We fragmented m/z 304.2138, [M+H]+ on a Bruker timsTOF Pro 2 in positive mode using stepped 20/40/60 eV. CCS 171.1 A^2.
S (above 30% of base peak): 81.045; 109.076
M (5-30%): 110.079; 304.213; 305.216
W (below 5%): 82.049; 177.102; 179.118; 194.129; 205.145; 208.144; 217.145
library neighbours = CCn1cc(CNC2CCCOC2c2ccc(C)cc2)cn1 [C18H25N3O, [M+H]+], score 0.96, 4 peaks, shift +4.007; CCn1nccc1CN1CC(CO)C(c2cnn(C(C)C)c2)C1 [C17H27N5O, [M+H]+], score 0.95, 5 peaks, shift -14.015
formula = C16H25N5O
rdbe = 7
groups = secondary amine; imidazole; pyrazole
smiles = CCn1cc(CNC2CCCOC2c2nccn2CC)cn1
